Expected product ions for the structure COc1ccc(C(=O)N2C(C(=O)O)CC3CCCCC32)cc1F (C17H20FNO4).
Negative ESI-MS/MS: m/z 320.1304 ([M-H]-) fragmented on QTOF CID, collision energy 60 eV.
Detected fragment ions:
small peaks (up to 5%) | 178.0316, 137.0411, 136.0204, 124.0336
mid-size peaks (5 to 30%) | 232.1143, 177.0234, 125.0409, 105.0348, 90.0114, 89.0036, 75.0240
big peaks (over 30%) | 110.0176
Ion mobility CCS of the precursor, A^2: 178.5
